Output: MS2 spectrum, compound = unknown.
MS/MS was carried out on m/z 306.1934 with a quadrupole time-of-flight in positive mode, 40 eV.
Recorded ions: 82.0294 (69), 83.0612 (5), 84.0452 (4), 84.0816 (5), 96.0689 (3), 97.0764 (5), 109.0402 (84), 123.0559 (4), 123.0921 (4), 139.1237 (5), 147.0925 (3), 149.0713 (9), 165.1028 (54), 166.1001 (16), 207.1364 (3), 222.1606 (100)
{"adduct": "[M+H]+", "formula": "C15H23N5O2", "smiles": "Cc1noc(C(C)(C)NC(=O)c2cn(C)nc2C(C)(C)C)n1", "name": "3-tert-butyl-1-methyl-N-[2-(3-methyl-1,2,4-oxadiazol-5-yl)propan-2-yl]-1H-pyrazole-4-carboxamide"}
